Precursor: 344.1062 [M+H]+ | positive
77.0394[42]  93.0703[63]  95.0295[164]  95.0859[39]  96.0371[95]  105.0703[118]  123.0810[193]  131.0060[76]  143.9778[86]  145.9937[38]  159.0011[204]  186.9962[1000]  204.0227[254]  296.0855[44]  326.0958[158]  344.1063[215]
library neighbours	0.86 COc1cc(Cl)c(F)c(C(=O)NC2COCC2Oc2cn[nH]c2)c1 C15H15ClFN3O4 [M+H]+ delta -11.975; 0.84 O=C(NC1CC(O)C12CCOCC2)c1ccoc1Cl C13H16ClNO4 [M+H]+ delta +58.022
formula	C16H19ClFNO4
fragments	326.0958 C16H18ClFNO3+, 204.0227 C8H8ClFNO2+, 186.9962 C8H5ClFO2+, 159.0011 C7H5ClFO+, 95.0295 C6H4F+
neutral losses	H2O (water) to 326.0958
rdbe	7
smiles	COc1cc(Cl)c(F)c(C(=O)NC2CC(O)C23CCOCC3)c1
instrument	Bruker timsTOF Pro 2
collision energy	stepped 20/40/60 eV
ccs	176.3
